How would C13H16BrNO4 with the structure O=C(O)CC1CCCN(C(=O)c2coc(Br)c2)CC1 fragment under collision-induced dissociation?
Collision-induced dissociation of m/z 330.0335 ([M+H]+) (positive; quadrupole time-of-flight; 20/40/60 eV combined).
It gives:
116.9338 (rel. int. 152) "C3H2Br+", 144.9287 (rel. int. 117) "C4H2BrO+", 172.9236 (rel. int. 999) "C5H2BrO2+", 312.0231 (rel. int. 170) "C13H15BrNO3+", 330.0337 (rel. int. 172) "C13H17BrNO4+"
CCS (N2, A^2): 164.9
